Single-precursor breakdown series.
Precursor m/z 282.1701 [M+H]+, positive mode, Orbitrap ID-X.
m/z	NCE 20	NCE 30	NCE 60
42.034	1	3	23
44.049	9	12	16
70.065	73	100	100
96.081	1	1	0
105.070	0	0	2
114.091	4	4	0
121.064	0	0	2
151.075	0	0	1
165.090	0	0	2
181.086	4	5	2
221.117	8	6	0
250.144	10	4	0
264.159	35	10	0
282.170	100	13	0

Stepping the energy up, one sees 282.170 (C15H24NO4+) lose its lead to 70.065 (C4H8N+).
FORMULA	C15H23NO4
SMILES	COc1cc(OC)c(C2CCN(C)CC2O)c(OC)c1
